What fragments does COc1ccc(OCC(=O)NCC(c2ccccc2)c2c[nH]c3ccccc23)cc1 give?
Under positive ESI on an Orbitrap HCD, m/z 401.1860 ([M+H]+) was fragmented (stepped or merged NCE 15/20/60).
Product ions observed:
Large (30-100%): 103.054 [C8H7+] / 220.112 [C16H14N+] / 284.128 [C17H18NO3+]. Medium (5-30%): 109.064 [C7H9O+] / 117.070 / 120.081 [C8H10N+] / 132.080 [C9H10N+] / 137.059 [C8H9O2+].
